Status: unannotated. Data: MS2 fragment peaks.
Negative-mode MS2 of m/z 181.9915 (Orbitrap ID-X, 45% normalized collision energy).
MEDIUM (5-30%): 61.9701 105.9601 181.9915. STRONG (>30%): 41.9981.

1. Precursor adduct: [M-H]-
2. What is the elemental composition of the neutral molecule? C7H5NO3S
3. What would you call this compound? saccharin
4. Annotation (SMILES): O=C1NS(=O)(=O)c2ccccc21
